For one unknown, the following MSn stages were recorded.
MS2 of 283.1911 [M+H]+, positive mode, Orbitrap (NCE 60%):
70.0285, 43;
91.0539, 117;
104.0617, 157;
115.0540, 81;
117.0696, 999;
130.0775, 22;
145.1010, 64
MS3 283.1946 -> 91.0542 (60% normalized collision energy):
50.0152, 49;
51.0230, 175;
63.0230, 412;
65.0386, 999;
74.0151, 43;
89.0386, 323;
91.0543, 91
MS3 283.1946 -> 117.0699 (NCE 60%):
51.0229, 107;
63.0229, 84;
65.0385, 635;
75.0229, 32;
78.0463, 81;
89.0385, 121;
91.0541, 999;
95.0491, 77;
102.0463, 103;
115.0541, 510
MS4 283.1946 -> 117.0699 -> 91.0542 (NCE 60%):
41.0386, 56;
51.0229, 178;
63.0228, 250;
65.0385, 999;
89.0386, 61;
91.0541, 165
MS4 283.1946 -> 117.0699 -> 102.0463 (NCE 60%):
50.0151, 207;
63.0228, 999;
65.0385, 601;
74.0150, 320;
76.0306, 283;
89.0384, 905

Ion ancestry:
C17H23N4+ -(C10H16N4)-> C7H7+
C17H23N4+ -(C8H14N4)-> C9H9+ -(C2H2)-> C7H7+
C17H23N4+ -(C8H14N4)-> C9H9+ -(CH3)-> C8H6+
Question: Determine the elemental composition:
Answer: C17H22N4
Question: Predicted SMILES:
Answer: c1nc2n(n1)CC(NCc1ccc(C3CCC3)cc1)CC2
